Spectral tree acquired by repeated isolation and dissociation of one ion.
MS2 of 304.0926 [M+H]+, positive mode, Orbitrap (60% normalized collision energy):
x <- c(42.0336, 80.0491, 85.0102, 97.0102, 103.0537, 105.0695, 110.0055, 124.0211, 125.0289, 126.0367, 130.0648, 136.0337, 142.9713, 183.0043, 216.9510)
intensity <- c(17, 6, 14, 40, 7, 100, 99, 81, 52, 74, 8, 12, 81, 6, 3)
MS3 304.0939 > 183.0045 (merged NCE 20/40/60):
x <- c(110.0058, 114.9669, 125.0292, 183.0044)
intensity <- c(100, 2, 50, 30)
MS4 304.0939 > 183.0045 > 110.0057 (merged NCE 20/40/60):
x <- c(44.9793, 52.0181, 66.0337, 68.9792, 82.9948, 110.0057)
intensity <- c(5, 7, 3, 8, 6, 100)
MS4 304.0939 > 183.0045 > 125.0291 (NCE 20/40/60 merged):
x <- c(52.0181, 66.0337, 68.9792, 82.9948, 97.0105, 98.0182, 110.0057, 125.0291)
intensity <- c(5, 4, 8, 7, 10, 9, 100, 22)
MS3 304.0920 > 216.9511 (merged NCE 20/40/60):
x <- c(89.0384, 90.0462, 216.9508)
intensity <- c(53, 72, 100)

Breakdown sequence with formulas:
C15H18N3S2+ -(C8H11N)-> C7H7N2S2+ -(C2H3NS)-> C5H4NS+
C15H18N3S2+ -(C8H11N)-> C7H7N2S2+ -(CNS)-> C6H7NS+
Question: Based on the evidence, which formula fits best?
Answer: C15H17N3S2
Question: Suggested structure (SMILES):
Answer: CC(=NNC(=S)NCCc1ccccc1)c1cccs1
